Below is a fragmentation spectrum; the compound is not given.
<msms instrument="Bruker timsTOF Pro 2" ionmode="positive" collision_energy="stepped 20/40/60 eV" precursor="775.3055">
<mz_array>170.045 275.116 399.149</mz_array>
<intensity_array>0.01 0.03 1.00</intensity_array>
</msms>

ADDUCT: [2M+Na]+
NEUTRAL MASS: 376.1587
PRECURSOR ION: C46H42F2N4NaO4+
FRAGMENTS: 275.116 C16H16N2NaO+
FORMULA: C23H21FN2O2
RDBE: 14
GROUPS: amide, benzene ring, pyridine, aryl fluoride
NAME: 5-fluoro-N-[(2-methylphenyl)methyl]-N-[(pyridin-2-yl)methyl]-2,3-dihydro-1-benzofuran-2-carboxamide
SMILES: Cc1ccccc1CN(Cc1ccccn1)C(=O)C1Cc2cc(F)ccc2O1
